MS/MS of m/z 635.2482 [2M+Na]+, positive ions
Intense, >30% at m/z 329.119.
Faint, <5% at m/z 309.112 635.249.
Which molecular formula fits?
C15H16F2N4O
Assign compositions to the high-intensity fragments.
329.119 C15H16F2N4NaO+
MS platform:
Bruker timsTOF Pro 2
Collision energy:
20/40/60 eV combined
CCS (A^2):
269.3
